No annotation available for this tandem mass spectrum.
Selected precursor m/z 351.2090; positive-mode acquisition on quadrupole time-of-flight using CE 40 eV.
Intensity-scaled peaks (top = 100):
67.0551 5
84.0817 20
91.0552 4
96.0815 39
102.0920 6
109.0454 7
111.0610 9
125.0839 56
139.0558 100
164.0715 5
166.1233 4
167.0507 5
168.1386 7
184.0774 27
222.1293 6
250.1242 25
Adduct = [M+H]+
Formula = C19H27FN2O3
Smiles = COC1CCN(C2CCCC2NC(=O)COc2cc(C)ccc2F)C1
